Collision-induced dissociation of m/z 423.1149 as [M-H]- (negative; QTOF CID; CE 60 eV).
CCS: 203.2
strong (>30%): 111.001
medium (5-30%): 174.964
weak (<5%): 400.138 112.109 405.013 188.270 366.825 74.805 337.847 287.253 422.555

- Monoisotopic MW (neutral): 424.1224
- Write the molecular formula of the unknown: C20H25ClN2O4S
- Groups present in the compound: amide, lactam, sulfone, benzene ring, aryl chloride
- What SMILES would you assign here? O=C1CC(NC(=O)C2(S(=O)(=O)c3ccc(Cl)cc3)CC2)CN1C1CCCCC1
